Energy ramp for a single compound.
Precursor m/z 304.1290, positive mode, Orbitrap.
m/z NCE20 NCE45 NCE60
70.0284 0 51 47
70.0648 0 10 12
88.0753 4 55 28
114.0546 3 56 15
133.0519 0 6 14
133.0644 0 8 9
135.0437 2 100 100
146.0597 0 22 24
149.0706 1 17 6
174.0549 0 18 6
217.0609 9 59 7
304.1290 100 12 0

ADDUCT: [M+H]+
FRAGMENTS: 217.0609 C11H9N2O3+, 174.0549 C10H8NO2+, 149.0706 C8H9N2O+, 114.0546 C5H8NO2+, 88.0753 C4H10NO+, 70.0648 C4H8N+, 70.0284 C3H4NO+
FORMULA: C15H17N3O4
SMILES: COc1ccc(-c2nnc(CC(=O)N3CCOCC3)o2)cc1
NAME: 2-[5-(4-METHOXYPHENYL)-1,3,4-OXADIAZOL-2-YL]-1-(MORPHOLIN-4-YL)ETHAN-1-ONE
